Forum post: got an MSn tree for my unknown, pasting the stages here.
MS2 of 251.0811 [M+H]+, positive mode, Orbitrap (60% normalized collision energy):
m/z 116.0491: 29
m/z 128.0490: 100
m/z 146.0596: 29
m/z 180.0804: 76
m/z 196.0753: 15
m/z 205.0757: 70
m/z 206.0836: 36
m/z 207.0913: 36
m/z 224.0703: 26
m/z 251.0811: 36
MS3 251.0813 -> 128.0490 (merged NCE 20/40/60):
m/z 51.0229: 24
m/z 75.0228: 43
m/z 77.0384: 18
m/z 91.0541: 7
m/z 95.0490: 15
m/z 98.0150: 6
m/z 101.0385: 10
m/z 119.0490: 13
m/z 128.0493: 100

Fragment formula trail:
C15H11N2O2+ -(C6H5NO2)-> C9H6N+
Formula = C15H10N2O2
Smiles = O=C(O)c1cc(-c2cccnc2)nc2ccccc12
